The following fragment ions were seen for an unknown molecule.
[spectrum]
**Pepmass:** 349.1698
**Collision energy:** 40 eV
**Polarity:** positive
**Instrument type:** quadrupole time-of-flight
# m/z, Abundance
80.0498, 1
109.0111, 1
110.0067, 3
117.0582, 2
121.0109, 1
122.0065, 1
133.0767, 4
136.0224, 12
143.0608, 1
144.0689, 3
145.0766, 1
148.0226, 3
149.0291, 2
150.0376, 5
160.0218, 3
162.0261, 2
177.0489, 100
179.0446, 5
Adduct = [M+H]+
Neutral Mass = 348.1620
Precursor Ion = C17H25N4O2S+
Fragments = 177.0489 C9H9N2S+, 144.0689 C9H8N2+, 133.0767 C8H9N2+
Formula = C17H24N4O2S
Rdbe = 8
Groups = tertiary amine, carbamate, piperidine, thiophene, pyrazole
Smiles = CCOC(=O)NC1CCCN(Cc2cn(C)nc2-c2cccs2)C1
